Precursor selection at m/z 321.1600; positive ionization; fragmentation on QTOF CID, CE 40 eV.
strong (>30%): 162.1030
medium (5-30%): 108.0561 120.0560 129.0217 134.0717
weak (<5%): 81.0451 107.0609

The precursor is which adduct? [M+H]+. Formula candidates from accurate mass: C15H21ClN6 (+3.4 ppm), C15H26FO4P (-8.0 ppm), C16H16N8 (+9.2 ppm); 36 CHNOPSFCl formulas within 10 ppm. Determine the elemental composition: C15H21ClN6. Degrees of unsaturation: 8. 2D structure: n1(C)cc(Cl)c(CN(C)C2CCCN(c3cccnn3)C2)n1. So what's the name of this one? N-[(4-chloro-1-methyl-1H-pyrazol-3-yl)methyl]-N-methyl-1-(pyridazin-3-yl)piperidin-3-amine.
